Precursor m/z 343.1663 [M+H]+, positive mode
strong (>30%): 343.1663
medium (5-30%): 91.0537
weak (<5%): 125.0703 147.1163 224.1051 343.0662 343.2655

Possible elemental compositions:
C20H18N6 (-0.8 ppm), C12H22N8O2S (+1.1 ppm), C9H23FN8O3S (-2.2 ppm), C16H26ClF3O2 (+4.9 ppm); 28 CHNOPSFCl formulas within 5 ppm
Elemental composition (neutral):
C20H18N6
Can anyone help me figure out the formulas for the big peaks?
91.0537 C7H7+
Translate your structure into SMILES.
c1ccc(Cn2nnc3c(N4CCCc5ccccc54)ncnc32)cc1
Instrument:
Orbitrap ID-X
Collision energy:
NCE 20
